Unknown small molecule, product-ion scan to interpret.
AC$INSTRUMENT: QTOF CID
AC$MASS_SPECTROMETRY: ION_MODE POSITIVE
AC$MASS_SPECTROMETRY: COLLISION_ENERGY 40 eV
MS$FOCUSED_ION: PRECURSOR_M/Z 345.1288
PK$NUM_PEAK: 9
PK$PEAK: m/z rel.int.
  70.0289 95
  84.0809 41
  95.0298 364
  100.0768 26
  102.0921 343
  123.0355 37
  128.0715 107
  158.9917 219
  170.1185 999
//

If [M+H]+ is correct, the neutral compound is 345.1288 - 1.0073 = 344.1215 Da.
formula_candidates=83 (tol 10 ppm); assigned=C15H21FN2O4S; error=+2.7 ppm; rdbe=6
Going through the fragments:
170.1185 C9H16NO2+, loss of C6H6FNO2S
158.9917 C6H4FO2S+, loss of C9H18N2O2
128.0715 C6H10NO2+, loss of C9H12FNO2S
102.0921 C5H12NO+, loss of C10H10FNO3S
95.0298 C6H4F+, loss of C9H18N2O4S
84.0809 C5H10N+, loss of C10H12FNO4S
70.0289 C3H4NO+, loss of C12H18FNO3S
Result: 4-fluoro-N-[4-(2-methylmorpholin-4-yl)-4-oxobutyl]benzene-1-sulfonamide | C15H21FN2O4S | CC1CN(C(=O)CCCNS(=O)(=O)c2ccc(F)cc2)CCO1
